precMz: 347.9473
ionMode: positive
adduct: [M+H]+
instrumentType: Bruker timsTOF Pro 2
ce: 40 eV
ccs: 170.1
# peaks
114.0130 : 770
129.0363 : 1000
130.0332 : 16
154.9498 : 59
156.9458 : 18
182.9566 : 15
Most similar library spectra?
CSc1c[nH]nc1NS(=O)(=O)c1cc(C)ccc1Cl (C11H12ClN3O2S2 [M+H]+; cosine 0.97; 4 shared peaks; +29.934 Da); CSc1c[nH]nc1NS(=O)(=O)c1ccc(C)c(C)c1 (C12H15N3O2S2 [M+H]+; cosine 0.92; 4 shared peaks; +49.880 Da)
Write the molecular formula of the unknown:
C10H10BrN3O2S2
What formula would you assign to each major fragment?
154.9498 C6H4Br+; 114.0130 C3H4N3S+
For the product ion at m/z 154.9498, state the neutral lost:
C4H7N3O2S2
Substructures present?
sulfonamide; thioether; benzene ring; pyrazole; aryl bromide
Which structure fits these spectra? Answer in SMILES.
CSc1c[nH]nc1NS(=O)(=O)c1ccc(Br)cc1
